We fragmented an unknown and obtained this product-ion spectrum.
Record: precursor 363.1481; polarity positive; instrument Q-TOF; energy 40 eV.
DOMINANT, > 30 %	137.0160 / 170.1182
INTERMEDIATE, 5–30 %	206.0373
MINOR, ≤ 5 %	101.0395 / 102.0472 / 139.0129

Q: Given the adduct [M+H]+, what is the neutral mass? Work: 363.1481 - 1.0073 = 362.1408 Da.
Elemental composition C19H23ClN2O3 (+3.0 ppm, RDBE 9), picked from 97 formulas within 10 ppm.
Key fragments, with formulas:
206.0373 C11H9ClNO+, loss of C8H15NO2
170.1182 C9H16NO2+, loss of C10H8ClNO
Verdict: c1cc(-c2oc(CN3C(C)CCC(C(=O)O)C3C)nc2C)ccc1Cl (formula C19H23ClN2O3).
